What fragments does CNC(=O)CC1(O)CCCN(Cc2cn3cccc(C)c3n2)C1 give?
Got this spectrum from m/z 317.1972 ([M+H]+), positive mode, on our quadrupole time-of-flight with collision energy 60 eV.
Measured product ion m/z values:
  pico 145.0769 intens. 100 C9H9N2+
  pico 119.0613 intens. 83 C7H7N2+
  pico 92.0505 intens. 24 C6H6N+
Ion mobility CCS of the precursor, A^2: 172.7
